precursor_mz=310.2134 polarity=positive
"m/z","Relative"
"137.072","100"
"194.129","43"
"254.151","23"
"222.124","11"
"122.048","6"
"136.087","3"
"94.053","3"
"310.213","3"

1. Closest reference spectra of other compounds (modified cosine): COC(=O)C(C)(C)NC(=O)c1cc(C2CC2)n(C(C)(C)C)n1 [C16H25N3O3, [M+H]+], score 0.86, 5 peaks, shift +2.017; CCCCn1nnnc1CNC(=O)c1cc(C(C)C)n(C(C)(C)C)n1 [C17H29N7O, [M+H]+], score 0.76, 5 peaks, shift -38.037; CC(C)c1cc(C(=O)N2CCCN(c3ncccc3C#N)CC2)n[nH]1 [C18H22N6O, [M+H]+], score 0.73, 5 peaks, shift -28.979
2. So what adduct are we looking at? [M+H]+
3. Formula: C16H27N3O3
4. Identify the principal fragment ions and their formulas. 254.151 C12H20N3O3+, 194.129 C10H16N3O+, 137.072 C7H9N2O+
5. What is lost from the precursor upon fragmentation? C4H8 (butene) to 254.151
6. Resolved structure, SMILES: COC(=O)C(C)(C)NC(=O)c1cc(C(C)C)n(C(C)(C)C)n1
7. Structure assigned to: methyl 2-{[1-tert-butyl-5-(propan-2-yl)-1H-pyrazol-3-yl]formamido}-2-methylpropanoate
8. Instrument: Bruker timsTOF Pro 2
9. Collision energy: 20/40/60 eV combined
10. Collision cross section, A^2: 180.8
